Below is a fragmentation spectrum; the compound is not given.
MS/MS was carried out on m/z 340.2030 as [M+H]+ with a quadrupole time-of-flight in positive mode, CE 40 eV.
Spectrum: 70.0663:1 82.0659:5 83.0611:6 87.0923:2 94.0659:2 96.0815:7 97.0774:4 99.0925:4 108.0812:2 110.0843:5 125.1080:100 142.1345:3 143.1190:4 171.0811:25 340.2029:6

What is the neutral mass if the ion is [M+H]+? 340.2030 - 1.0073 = 339.1957 Da.
27 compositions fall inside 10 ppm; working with C20H25N3O2 (+3.1 ppm; RDBE 10).
Product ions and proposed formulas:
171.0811 C12H11O+, loss of C8H15N3O
142.1345 C7H16N3+, loss of C13H10O2
125.1080 C7H13N2+, loss of C13H13NO2
110.0843 C6H10N2+, loss of C14H16NO2
99.0925 C5H11N2+, loss of C15H15NO2
97.0774 C5H9N2+, loss of C15H17NO2
96.0815 C6H10N+, loss of C14H16N2O2
83.0611 C4H7N2+, loss of C16H19NO2
82.0659 C5H8N+, loss of C15H18N2O2
Q: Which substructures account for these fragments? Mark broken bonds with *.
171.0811 *Cc1cccc2ccc(OC)cc12
142.1345 *NCC1CN2CCN1CC2
125.1080 *CC1CN2CCN1CC2
110.0843 *C1CN2CCN1CC2
Our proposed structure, COc1ccc2cccc(CC(=O)NCC3CN4CCN3CC4)c2c1, matches the formula C20H25N3O2.
